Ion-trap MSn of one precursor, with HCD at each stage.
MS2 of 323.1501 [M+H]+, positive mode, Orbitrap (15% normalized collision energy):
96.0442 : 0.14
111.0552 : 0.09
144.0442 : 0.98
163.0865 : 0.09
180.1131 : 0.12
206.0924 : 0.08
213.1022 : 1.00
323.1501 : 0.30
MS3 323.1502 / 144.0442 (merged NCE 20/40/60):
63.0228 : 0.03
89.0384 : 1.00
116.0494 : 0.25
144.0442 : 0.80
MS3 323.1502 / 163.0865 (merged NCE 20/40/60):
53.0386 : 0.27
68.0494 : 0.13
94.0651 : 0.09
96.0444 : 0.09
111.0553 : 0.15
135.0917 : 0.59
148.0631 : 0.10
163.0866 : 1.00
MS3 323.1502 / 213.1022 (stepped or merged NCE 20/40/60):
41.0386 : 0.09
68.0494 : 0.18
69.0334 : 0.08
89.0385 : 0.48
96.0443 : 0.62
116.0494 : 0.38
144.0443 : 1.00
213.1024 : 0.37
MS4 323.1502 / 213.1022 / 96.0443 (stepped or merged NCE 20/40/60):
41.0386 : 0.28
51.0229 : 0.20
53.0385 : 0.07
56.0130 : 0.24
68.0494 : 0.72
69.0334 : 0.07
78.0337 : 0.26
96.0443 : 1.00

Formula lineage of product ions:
C18H19N4O2+, minus C9H13N3O gives C9H6NO+
C18H19N4O2+, minus C9H8N2O gives C9H11N2O+
C18H19N4O2+, minus C5H6N2O gives C13H13N2O+, minus C8H7N gives C5H6NO+
Formula	C18H18N4O2
Smiles	Cc1ccc(OC2CCN(C(=O)c3cc4ccccc4[nH]3)C2)nn1
